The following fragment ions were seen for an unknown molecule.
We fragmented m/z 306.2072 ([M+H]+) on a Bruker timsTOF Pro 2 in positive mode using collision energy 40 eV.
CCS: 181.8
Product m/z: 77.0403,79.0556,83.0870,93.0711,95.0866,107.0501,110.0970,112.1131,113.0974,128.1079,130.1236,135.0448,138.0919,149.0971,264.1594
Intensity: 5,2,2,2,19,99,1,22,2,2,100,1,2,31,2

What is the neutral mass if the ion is [M+H]+? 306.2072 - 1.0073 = 305.1999 Da.
The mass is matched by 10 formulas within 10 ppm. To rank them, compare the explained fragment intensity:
C18H27NO3 +2.7 ppm, 98%
C12H28N5O2P +6.1 ppm, 55%
C11H24FN7O2 +7.8 ppm, 54%
C13H25F2N5O -9.2 ppm, 54%
C11H27N7OS +0.5 ppm, 53%
C18H27NO3 (+2.7 ppm, RDBE 6) gives the best fit to the product ions.
Fragment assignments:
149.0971 C10H13O+, loss of C8H15NO2
130.1236 C7H16NO+, loss of C11H12O2
112.1131 C7H14N+, loss of C11H14O3
107.0501 C7H7O+, loss of C11H21NO2
95.0866 C7H11+, loss of C11H17NO3
77.0403 C6H5+, loss of C12H23NO3; phenyl
Proposed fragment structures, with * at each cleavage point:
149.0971 *Cc1cccc(OC(C)C)c1
130.1236 *N1CCC(CO)CC1C
112.1131 *CC1CCN(*)C(C)C1
107.0501 *Cc1cccc(O*)c1
Annotation: C1CC(CO)CC(C)N1C(=O)Cc1cccc(OC(C)C)c1, C18H27NO3
